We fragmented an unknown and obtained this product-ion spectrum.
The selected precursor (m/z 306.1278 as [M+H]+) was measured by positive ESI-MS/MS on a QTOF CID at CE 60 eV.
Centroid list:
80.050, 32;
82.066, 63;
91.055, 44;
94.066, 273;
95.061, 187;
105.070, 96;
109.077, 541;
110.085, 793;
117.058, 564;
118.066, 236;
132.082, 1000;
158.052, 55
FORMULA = C15H19N3O2S
SMILES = Cc1cccc2c1CCN2S(=O)(=O)c1c(C)nn(C)c1C
NAME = 4-methyl-1-[(1,3,5-trimethyl-1H-pyrazol-4-yl)sulfonyl]-2,3-dihydro-1H-indole
